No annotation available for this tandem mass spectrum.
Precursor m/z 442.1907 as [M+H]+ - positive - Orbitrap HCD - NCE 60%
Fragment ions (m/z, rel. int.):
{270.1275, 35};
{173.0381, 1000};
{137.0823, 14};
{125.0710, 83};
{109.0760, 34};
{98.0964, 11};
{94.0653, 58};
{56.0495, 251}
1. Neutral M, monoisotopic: 441.1835
2. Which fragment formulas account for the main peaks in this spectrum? 173.0381 C6H9N2O2S+, 109.0760 C6H9N2+, 94.0653 C6H8N+, 56.0495 C3H6N+
3. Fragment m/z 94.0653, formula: C6H8N+
4. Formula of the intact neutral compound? C22H27N5O3S
5. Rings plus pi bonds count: 12
6. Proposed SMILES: Cc1nn(C)c(C)c1S(=O)(=O)N1CCC(COc2cc(-c3ccccc3)ncn2)CC1
